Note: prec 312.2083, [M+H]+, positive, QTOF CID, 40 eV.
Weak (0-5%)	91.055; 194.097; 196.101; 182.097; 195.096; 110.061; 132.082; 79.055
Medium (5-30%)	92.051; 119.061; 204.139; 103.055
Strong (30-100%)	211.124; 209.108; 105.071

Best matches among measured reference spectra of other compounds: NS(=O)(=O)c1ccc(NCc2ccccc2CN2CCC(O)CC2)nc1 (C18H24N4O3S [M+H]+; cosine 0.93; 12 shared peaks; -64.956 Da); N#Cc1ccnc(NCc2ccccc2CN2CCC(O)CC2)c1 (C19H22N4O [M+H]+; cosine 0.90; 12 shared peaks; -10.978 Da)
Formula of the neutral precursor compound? C19H25N3O
Composition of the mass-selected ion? C19H26N3O+
Q: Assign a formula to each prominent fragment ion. 211.124 C14H15N2+; 209.108 C14H13N2+; 105.071 C8H9+
Which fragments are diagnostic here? 91.055 = benzyl/tropylium
Candidate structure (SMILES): Cc1ccnc(NCc2ccccc2CN2CCCC2CO)c1
Common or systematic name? {1-[(2-{[(4-methylpyridin-2-yl)amino]methyl}phenyl)methyl]pyrrolidin-2-yl}methanol
